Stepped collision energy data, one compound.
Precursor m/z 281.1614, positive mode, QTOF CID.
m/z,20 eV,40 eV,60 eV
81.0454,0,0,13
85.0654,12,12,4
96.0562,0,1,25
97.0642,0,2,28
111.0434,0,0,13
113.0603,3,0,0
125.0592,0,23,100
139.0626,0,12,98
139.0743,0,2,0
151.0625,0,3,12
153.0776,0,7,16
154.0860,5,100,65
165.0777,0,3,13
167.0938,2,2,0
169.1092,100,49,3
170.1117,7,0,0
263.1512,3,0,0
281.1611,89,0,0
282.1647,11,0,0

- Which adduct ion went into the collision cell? [M+H]+
- Key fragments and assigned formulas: 169.1092 C7H13N4O+, 165.0777 C7H9N4O+, 153.0776 C6H9N4O+, 151.0625 C6H7N4O+, 111.0434 C6H7O2+, 97.0642 C6H9O+, 96.0562 C4H6N3+, 85.0654 C5H9O+
- Formula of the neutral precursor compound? C13H20N4O3
- Give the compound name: N-[4-(dimethylamino)-6-methoxypyrimidin-5-yl]oxane-4-carboxamide
- What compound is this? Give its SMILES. O(C)c1ncnc(N(C)C)c1NC(=O)C1CCOCC1
